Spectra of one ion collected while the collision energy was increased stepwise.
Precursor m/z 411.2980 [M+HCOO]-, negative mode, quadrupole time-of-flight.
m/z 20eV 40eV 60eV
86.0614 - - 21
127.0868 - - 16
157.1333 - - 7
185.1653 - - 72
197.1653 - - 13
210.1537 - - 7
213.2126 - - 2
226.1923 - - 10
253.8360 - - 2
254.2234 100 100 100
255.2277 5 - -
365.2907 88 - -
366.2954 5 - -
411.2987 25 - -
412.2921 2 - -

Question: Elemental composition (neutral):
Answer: C20H38N4O2
Question: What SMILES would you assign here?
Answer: CCCN(CC)CC(C)NC(=O)C1CCCN(C(=O)NC2CCCC2)C1
